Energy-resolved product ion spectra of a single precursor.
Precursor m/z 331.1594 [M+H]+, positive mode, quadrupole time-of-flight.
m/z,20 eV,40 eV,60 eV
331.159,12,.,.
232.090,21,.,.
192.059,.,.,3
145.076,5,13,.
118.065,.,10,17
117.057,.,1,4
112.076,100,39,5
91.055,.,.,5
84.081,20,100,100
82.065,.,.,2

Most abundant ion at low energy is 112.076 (C6H10NO+); at high energy it is 84.081 (C5H10N+).
1. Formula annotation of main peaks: 232.090 C12H14N3S+; 112.076 C6H10NO+; 84.081 C5H10N+
2. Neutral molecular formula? C17H22N4OS
3. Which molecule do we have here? 1-({[4-ethyl-5-(4-methylphenyl)-4H-1,2,4-triazol-3-yl]sulfanyl}methyl)piperidin-2-one
4. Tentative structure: CCn1c(SCN2CCCCC2=O)nnc1-c1ccc(C)cc1
